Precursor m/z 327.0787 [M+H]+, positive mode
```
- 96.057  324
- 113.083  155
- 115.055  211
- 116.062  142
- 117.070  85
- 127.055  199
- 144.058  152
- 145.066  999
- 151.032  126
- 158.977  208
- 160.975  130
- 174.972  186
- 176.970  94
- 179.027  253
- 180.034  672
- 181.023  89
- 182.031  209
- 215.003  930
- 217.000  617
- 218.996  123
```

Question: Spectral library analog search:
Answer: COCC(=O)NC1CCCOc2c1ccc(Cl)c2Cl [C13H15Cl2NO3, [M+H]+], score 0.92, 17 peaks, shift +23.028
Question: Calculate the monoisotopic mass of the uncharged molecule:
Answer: 326.0701
Question: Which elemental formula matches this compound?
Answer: C14H16Cl2N4O
Question: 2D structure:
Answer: Cn1ncc(CNC2CCCOc3c2ccc(Cl)c3Cl)n1
Question: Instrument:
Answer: Bruker timsTOF Pro 2
Question: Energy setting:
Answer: stepped 20/40/60 eV
Question: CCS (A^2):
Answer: 173.6
